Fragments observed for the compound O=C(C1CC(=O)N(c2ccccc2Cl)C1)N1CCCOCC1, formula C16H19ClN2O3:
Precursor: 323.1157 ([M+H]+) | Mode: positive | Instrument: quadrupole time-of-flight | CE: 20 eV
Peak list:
s (over 30%): 140.027 [C7H7ClN+] 184.098 [C9H14NO3+] 323.117 [C16H20ClN2O3+]
m (5 to 30%): 156.102 [C8H14NO2+]
w (up to 5%): 102.092 [C5H12NO+] 194.037 [C10H9ClNO+]
